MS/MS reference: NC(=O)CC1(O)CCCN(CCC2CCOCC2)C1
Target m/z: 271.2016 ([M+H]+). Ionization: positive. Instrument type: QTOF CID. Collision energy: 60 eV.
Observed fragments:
79.0543 12
80.0504 20
81.0572 16
81.0699 9
95.0857 9
96.0812 100
110.0962 11
113.0975 11
